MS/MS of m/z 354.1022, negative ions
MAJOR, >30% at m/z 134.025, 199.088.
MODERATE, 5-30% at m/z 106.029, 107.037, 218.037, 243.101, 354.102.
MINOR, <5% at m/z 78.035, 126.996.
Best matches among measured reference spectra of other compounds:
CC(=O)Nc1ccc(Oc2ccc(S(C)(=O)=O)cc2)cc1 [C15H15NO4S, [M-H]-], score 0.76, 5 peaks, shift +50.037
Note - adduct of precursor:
[M-H]-
So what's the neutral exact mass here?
355.1088
State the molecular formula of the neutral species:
C19H18ClN3O2
Assign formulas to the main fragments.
243.101 C13H13N3O2-; 218.037 C12H9ClNO-; 199.088 C12H11N2O-; 134.025 C7H4NO2-; 106.029 C6H4NO-; 78.035 C5H4N-
What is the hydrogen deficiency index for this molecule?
12
Annotation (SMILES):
Cn1cc(CCC(=O)Nc2ccc(Oc3ccccc3Cl)cc2)cn1
Instrument:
Bruker timsTOF Pro 2
CE:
40 eV
Collision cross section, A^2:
194.3
